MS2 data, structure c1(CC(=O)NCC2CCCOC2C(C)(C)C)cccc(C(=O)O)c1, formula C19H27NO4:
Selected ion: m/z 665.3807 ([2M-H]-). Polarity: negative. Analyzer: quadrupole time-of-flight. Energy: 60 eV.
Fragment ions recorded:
M/Z: 91.0546, 135.0445, 288.1961, 332.1865
abundance: 0.334, 0.189, 0.069, 1.000
